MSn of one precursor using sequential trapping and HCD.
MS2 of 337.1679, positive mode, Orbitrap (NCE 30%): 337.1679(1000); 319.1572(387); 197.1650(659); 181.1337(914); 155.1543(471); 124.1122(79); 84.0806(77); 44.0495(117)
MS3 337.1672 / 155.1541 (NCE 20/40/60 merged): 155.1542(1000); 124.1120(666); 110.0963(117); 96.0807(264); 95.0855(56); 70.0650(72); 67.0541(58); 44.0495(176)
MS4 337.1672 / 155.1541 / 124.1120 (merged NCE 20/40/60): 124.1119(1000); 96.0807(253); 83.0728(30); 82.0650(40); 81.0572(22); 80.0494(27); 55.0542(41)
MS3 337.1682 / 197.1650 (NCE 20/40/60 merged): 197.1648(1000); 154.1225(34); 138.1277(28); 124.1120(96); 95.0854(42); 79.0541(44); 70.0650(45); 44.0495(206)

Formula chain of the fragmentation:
C18H26ClN2O2+, minus C9H7ClO2 gives C9H19N2+, minus CH5N gives C8H14N+
C18H26ClN2O2+, minus C7H5ClO gives C11H21N2O+
Adduct: [M+H]+
Formula: C18H25ClN2O2
Smiles: CN1CCCC1C1CCCN1C(=O)CC(O)c1ccc(Cl)cc1
